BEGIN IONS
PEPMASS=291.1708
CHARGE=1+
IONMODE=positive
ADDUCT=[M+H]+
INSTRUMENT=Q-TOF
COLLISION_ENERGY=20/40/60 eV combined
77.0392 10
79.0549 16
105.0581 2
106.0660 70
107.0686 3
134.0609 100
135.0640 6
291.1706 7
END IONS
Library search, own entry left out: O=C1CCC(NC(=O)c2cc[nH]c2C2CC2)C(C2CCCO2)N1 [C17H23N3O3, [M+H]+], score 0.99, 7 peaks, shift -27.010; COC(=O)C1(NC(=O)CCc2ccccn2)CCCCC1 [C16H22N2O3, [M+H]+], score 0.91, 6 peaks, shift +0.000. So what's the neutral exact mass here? 290.1630. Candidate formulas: C16H22N2O3 (+1.7 ppm), C16H25ClF2 (+7.7 ppm), C16H22F4 (-7.7 ppm); 14 CHNOPSFCl formulas within 10 ppm. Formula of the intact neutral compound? C16H22N2O3. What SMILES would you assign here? C12(CCOCC1)C(O)CC2NC(=O)c1cc[nH]c1C1CC1.
